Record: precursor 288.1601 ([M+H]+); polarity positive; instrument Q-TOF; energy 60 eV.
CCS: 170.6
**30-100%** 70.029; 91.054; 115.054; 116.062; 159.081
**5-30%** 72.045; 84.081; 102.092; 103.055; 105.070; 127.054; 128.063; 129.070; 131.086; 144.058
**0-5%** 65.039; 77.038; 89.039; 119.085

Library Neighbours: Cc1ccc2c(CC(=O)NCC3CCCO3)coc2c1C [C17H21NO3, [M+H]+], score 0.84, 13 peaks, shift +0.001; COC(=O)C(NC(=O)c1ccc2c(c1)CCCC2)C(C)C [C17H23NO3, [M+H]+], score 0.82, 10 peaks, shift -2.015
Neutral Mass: 287.1521
Candidate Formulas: C10H21N7OS (0.0 ppm), C17H21NO3 (+2.4 ppm), C7H19F2N7O3 (+3.8 ppm), C12H22ClN5O (+5.3 ppm), C10H18FN7O2 (+7.7 ppm); 16 CHNOPSFCl formulas within 10 ppm
Formula: C17H21NO3
Smiles: Cc1ccc2c(CC(=O)N3CCOCC3C)coc2c1C
Name: 2-(6,7-dimethyl-1-benzofuran-3-yl)-1-(3-methylmorpholin-4-yl)ethan-1-one
